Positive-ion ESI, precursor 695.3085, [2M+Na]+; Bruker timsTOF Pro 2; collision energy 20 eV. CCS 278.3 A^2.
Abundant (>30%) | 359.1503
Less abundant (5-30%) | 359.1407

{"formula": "C19H20N4O2", "rdbe": "12"}
